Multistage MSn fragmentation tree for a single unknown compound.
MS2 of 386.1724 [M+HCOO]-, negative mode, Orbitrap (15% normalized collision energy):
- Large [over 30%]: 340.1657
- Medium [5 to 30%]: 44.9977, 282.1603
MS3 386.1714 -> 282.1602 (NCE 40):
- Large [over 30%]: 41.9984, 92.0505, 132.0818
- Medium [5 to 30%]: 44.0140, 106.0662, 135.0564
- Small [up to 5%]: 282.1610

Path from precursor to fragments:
C20H24N3O5- -(C3H4O4)-> C17H20N3O-
Identify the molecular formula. C19H23N3O3. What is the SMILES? Cc1cccc(OCC(=O)NCCCNC(=O)c2ccc(C)nc2)c1. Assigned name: 6-Methyl-N-[3-(2-m-tolyloxy-acetylamino)-propyl]-nicotinamide.
